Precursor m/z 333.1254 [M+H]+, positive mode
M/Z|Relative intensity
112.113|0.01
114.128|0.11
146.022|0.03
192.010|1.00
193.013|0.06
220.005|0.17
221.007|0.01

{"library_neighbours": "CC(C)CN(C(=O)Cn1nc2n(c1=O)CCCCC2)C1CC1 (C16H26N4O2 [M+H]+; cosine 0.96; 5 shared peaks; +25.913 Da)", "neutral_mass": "332.1170", "candidate_formulas": "C10H14F6N6 (-0.9 ppm), C14H22Cl2N4O (+3.2 ppm), C15H19F3N2OS (+3.3 ppm), C20H16N2O3 (+6.1 ppm), C15H17ClN6O (+8.7 ppm); 75 CHNOPSFCl formulas within 10 ppm", "formula": "C15H19F3N2OS", "groups": "amide; thioether; pyridine; piperidine; trifluoromethyl", "smiles": "CC1CC(C)CN(C(=O)CSc2ccc(C(F)(F)F)cn2)C1", "name": "1-(3,5-dimethylpiperidin-1-yl)-2-{[5-(trifluoromethyl)pyridin-2-yl]sulfanyl}ethan-1-one", "instrument": "Bruker timsTOF Pro 2", "collision_energy": "40 eV"}
